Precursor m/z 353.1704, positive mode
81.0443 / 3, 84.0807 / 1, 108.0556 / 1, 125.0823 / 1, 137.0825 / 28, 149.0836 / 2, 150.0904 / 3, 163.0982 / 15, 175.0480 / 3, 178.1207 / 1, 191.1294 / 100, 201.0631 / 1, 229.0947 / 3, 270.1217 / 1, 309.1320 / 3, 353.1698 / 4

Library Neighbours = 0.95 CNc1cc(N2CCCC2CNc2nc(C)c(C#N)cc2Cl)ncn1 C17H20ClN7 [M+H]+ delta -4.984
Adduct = [M+H]+
Formula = C16H19F3N6
Fragments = 191.1294 C10H15N4+, 163.0982 C8H11N4+, 137.0825 C6H9N4+
Smiles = C(Nc1cccc(C(F)(F)F)n1)C1CCCN1c1cc(NC)ncn1
Instrument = Bruker timsTOF Pro 2
Collision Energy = 40 eV
Ccs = 174.7
